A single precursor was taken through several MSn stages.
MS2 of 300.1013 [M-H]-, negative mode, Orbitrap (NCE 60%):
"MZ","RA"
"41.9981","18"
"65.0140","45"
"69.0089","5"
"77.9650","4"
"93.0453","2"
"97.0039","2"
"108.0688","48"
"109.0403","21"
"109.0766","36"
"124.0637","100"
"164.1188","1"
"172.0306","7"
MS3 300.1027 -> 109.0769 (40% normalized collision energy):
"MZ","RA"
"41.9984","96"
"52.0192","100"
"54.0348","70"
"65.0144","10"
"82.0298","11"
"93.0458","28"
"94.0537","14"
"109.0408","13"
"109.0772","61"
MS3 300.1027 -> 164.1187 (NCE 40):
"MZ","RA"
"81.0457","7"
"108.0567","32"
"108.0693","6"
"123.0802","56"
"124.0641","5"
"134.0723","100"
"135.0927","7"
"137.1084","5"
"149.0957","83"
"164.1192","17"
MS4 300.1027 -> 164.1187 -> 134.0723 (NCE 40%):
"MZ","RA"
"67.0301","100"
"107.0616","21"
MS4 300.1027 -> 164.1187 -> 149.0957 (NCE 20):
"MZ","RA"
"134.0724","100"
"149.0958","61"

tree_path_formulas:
C12H18N3O4S- -(C6H9NO4S)-> C6H9N2-
- Best-fit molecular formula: C12H19N3O4S
- Please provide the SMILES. CC(C)c1ncc(S(=O)(=O)N(CCC(=O)O)C2CC2)[nH]1
